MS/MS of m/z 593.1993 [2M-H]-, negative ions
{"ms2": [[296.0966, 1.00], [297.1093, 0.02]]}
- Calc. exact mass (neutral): 297.1035
- From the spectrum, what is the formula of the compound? C14H19NO4S
- Instrument: Bruker timsTOF Pro 2
- CE: 20 eV
- CCS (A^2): 228.1
